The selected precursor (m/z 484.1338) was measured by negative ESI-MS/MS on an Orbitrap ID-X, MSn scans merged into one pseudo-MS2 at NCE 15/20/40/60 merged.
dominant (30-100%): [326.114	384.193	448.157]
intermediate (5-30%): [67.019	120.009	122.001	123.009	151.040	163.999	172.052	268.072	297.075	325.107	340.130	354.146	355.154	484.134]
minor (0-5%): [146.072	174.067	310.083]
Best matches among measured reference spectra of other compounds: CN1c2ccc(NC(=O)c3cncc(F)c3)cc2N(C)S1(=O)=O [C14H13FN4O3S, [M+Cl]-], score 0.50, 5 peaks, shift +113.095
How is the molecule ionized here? [M+Cl]-
Based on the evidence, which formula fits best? C21H27N3O6S
Which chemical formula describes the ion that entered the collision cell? C21H27ClN3O6S-
Connectivity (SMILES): CN1c2cc(NC(=O)c3cc(OCC)c(OCC)c(OCC)c3)ccc2N(C)S1(=O)=O
